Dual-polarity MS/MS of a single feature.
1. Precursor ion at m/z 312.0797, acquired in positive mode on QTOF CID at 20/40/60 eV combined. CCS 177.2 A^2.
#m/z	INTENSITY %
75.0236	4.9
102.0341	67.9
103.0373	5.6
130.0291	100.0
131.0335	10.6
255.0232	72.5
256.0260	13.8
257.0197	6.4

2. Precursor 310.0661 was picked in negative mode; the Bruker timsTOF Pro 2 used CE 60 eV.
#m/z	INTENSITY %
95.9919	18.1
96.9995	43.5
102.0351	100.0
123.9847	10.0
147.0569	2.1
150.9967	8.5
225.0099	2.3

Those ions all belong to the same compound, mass 311.0724 from 312.0797 as [M+H]+; 311.0734 from 310.0661 as [M-H]-.
FORMULA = C16H13N3O2S
FRAGMENTS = from the [M+H]+ precursor, 255.0232 C13H7N2O2S+, 130.0291 C8H4NO+, 102.0341 C7H4N+, 75.0236 C6H3+
SMILES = N#Cc1cccc(C(=O)Nc2sccc2C(=O)NC2CC2)c1
